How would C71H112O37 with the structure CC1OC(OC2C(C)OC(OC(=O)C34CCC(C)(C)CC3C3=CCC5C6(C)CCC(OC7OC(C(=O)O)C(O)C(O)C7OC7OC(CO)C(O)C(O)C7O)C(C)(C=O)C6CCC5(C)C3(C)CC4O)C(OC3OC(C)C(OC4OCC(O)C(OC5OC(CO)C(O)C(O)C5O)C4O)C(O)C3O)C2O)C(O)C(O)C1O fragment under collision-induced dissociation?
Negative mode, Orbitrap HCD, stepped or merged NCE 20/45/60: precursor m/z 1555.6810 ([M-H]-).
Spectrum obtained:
(71.013 87) C3H3O2-|(85.029 58) C4H5O2-|(89.024 49) C3H5O3-|(99.008 100) C4H3O3-|(101.024 73) C4H5O3-|(113.024 71) C5H5O3-
